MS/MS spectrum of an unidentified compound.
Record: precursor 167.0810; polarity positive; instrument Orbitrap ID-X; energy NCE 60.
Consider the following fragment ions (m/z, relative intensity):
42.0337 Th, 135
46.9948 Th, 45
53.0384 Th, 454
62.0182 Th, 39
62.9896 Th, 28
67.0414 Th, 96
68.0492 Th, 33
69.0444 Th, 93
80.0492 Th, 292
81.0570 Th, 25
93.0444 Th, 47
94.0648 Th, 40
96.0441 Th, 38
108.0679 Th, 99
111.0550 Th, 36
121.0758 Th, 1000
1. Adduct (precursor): [M+H]+
2. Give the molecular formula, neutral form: C8H10N2O2
3. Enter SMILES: Cc1nccc(CCC(=O)O)n1
